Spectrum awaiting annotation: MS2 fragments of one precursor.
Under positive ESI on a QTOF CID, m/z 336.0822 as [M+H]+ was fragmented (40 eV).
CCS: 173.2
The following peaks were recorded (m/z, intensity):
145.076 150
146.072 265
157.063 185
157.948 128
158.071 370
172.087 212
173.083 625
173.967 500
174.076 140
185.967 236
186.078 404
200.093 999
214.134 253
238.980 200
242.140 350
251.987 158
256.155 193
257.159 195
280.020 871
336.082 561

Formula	C14H18BrN5
Smiles	CC(C)Cn1ncc(Nc2ncncc2Br)c1C1CC1
